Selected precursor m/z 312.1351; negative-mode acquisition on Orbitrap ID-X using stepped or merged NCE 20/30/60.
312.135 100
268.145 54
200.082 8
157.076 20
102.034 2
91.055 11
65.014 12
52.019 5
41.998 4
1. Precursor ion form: [M-H]-
2. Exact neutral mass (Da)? 313.1426
3. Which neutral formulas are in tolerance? C15H21F2N3S (-0.2 ppm), C17H19N3O3 (-0.8 ppm), C9H23N5O5S (+1.2 ppm); 18 CHNOPSFCl formulas within 5 ppm
4. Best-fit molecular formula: C17H19N3O3
5. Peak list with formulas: 268.145 C16H18N3O-; 200.082 C11H10N3O-; 157.076 C10H9N2-; 91.055 C7H7-; 65.014 C3HN2-; 52.019 C3H2N-; 41.998 CNO-
6. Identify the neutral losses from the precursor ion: CO2 (carbon dioxide) to 268.145
7. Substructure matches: carboxylic acid; amide; benzene ring; piperidine; pyrazole
8. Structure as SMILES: O=C(O)C1CCCN(C(=O)c2cnn(Cc3ccccc3)c2)C1
